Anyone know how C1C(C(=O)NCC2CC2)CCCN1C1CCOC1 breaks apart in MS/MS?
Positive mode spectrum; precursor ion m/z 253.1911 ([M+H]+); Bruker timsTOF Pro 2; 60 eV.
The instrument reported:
Big peaks	71.073,84.081,96.081,98.096,126.092
Mid-size peaks	70.065,82.065,83.072,98.060,110.097,111.104,114.092
CCS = 161.3
